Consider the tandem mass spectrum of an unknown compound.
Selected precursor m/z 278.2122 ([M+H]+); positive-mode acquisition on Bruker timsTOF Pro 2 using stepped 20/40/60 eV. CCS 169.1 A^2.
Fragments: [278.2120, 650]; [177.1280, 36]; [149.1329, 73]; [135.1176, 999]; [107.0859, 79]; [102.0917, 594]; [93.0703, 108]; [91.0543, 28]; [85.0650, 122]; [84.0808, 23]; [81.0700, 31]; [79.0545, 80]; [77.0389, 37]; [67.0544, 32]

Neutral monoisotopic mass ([M+H]+): 278.2122 - 1.0073 = 277.2049 Da
Mass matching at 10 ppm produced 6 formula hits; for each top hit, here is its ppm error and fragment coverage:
C14H28FNO3 -1.4 ppm, 33%
C17H27NO2 +2.7 ppm, 100%
C10H24FN7O +8.2 ppm, 41%
C14H31NO2S -9.5 ppm, 33%
Scoring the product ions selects C17H27NO2 (mass error +2.7 ppm, RDBE 5).
The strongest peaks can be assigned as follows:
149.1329 C11H17+, loss of C6H11NO2
135.1176 C10H15+, loss of C7H13NO2
107.0859 C8H11+, loss of C9H17NO2
102.0917 C5H12NO+, loss of C12H16O
93.0703 C7H9+, loss of C10H19NO2
85.0650 C5H9O+, loss of C12H19NO
79.0545 C6H7+, loss of C11H21NO2
Formula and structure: C17H27NO2; O=C(CC12CC3CC(CC(C3)C1)C2)NCC1CCCO1
